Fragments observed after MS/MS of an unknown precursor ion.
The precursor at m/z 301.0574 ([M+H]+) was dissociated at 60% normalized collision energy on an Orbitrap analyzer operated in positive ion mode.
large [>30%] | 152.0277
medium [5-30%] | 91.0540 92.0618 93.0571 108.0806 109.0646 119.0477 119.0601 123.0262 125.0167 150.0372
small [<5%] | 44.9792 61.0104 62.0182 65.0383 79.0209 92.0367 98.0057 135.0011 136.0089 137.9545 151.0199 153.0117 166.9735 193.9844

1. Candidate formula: C14H12N4S2
2. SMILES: Cc1ccc(NC(=S)Nc2ccc3nsnc3c2)cc1
